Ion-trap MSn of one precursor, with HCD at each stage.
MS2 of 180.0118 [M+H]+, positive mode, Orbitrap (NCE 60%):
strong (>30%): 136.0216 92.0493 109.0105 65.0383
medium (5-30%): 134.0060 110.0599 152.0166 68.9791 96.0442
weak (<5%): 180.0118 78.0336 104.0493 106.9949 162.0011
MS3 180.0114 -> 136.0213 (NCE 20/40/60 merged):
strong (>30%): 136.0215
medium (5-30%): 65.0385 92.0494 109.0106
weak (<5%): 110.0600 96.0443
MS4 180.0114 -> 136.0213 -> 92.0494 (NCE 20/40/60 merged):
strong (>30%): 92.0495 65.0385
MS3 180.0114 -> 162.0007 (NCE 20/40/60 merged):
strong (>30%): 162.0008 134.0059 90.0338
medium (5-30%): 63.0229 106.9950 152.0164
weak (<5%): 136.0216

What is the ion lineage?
C8H6NO2S+ -(CO2)-> C7H6NS+ -(CS)-> C6H6N+
C8H6NO2S+ -(H2O)-> C8H4NOS+
{"formula": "C8H5NO2S", "smiles": "n1cccc2cc(C(=O)O)sc12"}
